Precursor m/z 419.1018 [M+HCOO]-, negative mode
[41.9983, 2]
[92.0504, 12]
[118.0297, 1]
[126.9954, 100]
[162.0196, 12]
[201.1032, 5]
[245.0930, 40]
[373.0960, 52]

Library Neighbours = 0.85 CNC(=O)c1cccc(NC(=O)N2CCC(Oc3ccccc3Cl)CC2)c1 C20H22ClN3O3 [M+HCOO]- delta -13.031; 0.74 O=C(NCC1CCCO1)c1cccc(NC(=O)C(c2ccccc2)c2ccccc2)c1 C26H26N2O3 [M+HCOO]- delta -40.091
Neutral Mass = 374.1033
Candidate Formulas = C10H12F6N8O (-0.6 ppm), C19H19ClN2O4 (+0.7 ppm), C21H10N8 (+2.0 ppm); 67 CHNOPSFCl formulas within 5 ppm
Formula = C19H19ClN2O4
Neutral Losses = CH2O2 (formic acid from the adduct) to 373.0960
Rdbe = 11
Smiles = O=C(O)c1cccc(NC(=O)N2CCC(Oc3ccccc3Cl)CC2)c1
Instrument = Orbitrap ID-X, MSn scans merged into one pseudo-MS2
Collision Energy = NCE 15/20/40/60 merged
